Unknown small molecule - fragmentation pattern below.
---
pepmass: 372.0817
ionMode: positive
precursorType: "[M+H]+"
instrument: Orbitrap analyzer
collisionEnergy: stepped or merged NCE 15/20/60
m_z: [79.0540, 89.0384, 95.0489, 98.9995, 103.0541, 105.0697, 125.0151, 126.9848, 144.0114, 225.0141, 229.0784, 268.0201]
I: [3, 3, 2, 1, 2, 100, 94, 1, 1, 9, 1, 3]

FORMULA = C20H18ClNO2S
SMILES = CC(NC(=O)c1sccc1OCc1ccc(Cl)cc1)c1ccccc1
